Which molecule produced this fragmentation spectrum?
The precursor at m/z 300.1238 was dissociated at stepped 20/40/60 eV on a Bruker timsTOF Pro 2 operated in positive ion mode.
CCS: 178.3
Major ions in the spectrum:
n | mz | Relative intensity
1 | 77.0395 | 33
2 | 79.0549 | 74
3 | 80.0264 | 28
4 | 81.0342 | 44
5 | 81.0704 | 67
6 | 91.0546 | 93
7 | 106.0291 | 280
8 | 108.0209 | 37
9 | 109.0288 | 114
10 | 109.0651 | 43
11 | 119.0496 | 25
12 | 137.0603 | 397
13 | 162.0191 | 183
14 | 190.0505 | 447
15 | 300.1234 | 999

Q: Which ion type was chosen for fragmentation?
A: [M+H-NH3]+
Q: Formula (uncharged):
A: C17H20N2O4
Q: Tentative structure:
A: CCCc1occc1C(=O)Nc1ccc(OCC)cc1C(N)=O
